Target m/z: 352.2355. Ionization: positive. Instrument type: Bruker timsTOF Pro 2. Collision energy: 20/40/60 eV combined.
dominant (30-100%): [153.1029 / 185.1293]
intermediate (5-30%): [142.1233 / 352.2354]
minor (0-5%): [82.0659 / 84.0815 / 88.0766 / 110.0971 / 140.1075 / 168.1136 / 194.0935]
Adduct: [M+H]+. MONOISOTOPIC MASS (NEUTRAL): 351.2270. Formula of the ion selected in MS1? C17H30N5O3+. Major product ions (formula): 185.1293 C9H17N2O2+; 168.1136 C8H14N3O+; 153.1029 C8H13N2O+; 142.1233 C8H16NO+; 110.0971 C7H12N+; 84.0815 C5H10N+. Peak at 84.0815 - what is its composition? C5H10N+. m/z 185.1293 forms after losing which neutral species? C8H13N3O. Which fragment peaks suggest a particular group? 84.0815 = tetrahydropyridinium (piperidine type). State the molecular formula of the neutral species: C17H29N5O3. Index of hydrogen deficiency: 6. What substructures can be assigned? methoxy, tertiary amine, urea, piperidine. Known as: N-[1-(2-methoxyethyl)piperidin-4-yl]-4-(3-methyl-1,2,4-oxadiazol-5-yl)piperidine-1-carboxamide. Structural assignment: COCCN1CCC(NC(=O)N2CCC(c3nc(C)no3)CC2)CC1.
